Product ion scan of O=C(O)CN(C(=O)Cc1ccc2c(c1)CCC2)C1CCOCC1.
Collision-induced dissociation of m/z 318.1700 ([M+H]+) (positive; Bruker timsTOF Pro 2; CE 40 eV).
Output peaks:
strong (>30%): 131.086 [C10H11+] 180.046 [C12H6NO+]
medium (5-30%): 88.040 [C3H6NO2+] 160.097 [C7H14NO3+]
weak (<5%): 91.054 [C7H7+] 81.071 152.051 [C11H6N+] 116.062 [C9H8+] 115.055 [C9H7+] 111.025 [C9H3+] 129.070 [C10H9+] 139.018
CCS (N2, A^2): 179.2
